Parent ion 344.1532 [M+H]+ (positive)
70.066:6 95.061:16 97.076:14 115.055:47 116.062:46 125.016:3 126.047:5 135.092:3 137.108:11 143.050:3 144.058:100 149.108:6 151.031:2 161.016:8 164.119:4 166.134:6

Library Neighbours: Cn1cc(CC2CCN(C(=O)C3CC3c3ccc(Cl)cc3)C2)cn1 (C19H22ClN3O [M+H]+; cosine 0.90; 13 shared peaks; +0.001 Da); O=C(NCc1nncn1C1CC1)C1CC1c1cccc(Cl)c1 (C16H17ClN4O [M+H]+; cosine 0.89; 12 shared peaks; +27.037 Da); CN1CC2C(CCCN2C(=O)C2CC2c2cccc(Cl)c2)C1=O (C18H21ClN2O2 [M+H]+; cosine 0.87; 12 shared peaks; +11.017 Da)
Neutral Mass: 343.1451
Candidate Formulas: C16H25NO5S (+1.7 ppm), C19H22ClN3O (+2.3 ppm), C13H23F2NO7 (+4.9 ppm); 49 CHNOPSFCl formulas within 10 ppm
Formula: C19H22ClN3O
Fragments: 166.134 C9H16N3+; 161.016 C10H6Cl+; 149.108 C9H13N2+; 137.108 C8H13N2+; 116.062 C9H8+; 115.055 C9H7+; 97.076 C5H9N2+; 95.061 C5H7N2+
Smiles: Cc1cc(C2CCCN(C(=O)C3CC3c3cccc(Cl)c3)C2)n[nH]1
Instrument: Bruker timsTOF Pro 2
Collision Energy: 60 eV
Ccs: 190.4
